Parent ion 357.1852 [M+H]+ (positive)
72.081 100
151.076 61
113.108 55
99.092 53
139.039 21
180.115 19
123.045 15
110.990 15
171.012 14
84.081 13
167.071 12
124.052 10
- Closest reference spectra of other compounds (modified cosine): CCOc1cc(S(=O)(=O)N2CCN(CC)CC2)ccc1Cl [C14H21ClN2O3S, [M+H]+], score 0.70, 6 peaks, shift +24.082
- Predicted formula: C17H28N2O4S
- Fragment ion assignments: 180.115 C11H16O2+, 151.076 C9H11O2+, 113.108 C6H13N2+, 99.092 C5H11N2+, 72.081 C4H10N+
- functional_groups: tertiary amine; sulfonamide; benzene ring; piperazine
- Structure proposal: C1CN(S(=O)(=O)c2cc(OCC)c(C)cc2OCC)CCN1CC
- Instrument: Bruker timsTOF Pro 2
- Energy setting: 40 eV
- Collision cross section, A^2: 186.4
